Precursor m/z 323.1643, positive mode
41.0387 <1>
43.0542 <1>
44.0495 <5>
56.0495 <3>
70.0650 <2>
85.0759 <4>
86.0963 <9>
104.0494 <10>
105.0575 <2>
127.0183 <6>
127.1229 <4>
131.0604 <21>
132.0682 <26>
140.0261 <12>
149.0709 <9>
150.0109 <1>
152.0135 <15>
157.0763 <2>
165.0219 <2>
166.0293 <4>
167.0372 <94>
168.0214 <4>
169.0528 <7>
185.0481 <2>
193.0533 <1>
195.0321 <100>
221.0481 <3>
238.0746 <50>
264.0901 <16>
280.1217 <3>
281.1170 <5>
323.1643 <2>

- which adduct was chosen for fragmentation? [M+H]+
- Which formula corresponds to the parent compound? C16H23ClN4O
- Fragment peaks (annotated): 238.0746 C11H13ClN3O+, 195.0321 C9H8ClN2O+, 167.0372 C8H8ClN2+, 132.0682 C8H8N2+, 131.0604 C8H7N2+
- Assigned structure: c1nc(NC2CC2)cc(C(=O)N2CCN(C(C)C)CC2)c1Cl
- Instrument: Orbitrap ID-X
- CE: NCE 45
